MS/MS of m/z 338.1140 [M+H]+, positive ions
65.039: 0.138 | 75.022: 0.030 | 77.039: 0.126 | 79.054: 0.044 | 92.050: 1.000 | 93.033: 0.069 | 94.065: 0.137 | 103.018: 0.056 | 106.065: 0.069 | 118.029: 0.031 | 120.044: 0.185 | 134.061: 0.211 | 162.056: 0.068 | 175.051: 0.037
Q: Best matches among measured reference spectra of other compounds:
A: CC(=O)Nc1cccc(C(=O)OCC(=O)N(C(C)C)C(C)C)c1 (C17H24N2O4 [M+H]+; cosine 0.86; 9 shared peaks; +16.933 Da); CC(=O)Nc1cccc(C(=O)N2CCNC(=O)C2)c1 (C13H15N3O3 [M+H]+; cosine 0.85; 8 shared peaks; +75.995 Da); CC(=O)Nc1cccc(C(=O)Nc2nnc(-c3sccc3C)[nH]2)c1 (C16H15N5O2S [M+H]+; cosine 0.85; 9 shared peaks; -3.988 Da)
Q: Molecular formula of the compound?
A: C18H15N3O4
Q: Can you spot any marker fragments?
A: 77.039 = phenyl
Q: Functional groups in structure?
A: amide, imide, benzene ring
Q: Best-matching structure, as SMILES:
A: CC(=O)Nc1cccc(C(=O)Nc2ccc3c(c2)C(=O)N(C)C3=O)c1
Q: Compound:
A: 3-acetamido-N-(2-methyl-1,3-dioxo-2,3-dihydro-1H-isoindol-5-yl)benzamide
Q: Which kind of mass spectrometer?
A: Bruker timsTOF Pro 2
Q: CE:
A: 60 eV
Q: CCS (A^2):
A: 174.3
